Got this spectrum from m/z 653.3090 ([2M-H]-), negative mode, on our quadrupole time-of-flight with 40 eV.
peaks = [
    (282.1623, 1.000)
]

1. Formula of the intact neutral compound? C18H21N3O3
2. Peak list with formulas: 282.1623 C17H20N3O-
3. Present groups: carboxylic acid; amide; benzene ring; piperidine; pyrazole
4. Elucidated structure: Cc1cnn(C2CCCN(C(=O)c3ccc(CC(=O)O)cc3)C2)c1
